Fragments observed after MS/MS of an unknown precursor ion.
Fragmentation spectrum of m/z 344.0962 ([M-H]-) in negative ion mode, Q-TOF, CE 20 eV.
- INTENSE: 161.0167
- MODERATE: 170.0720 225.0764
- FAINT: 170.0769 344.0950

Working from [M-H]-: M = 344.0962 + 1.0073 = 345.1035 Da.
Mass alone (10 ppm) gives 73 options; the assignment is C16H13F2N5O2, error -0.7 ppm, RDBE 12.
Product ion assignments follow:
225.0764 C12H9N4O-, loss of C4H3F2NO
170.0720 C10H8N3-, loss of C6H4F2N2O2
161.0167 C5H3F2N2O2-, loss of C11H9N3
Interpreted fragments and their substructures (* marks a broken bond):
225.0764 *C(=O)N1CCc2nc[nH]c2C1c1cccnc1
170.0720 *Cc1nc[nH]c1C(*)c1cccnc1
161.0167 *N(*)C(=O)c1ocnc1C(F)F
Final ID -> O=C(c1ocnc1C(F)F)N1CCc2nc[nH]c2C1c1cccnc1 | C16H13F2N5O2
